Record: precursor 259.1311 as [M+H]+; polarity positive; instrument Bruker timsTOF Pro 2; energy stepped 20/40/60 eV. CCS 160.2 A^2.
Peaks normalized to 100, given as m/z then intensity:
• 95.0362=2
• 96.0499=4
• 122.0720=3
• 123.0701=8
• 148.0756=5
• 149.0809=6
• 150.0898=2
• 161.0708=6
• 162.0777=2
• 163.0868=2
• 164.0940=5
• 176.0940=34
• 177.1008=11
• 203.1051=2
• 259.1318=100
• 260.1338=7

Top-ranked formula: C12H14N6O. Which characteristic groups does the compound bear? aniline nitrogen; pyrimidine. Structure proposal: CCc1cc(NCc2nocc2C)n2ncnc2n1.
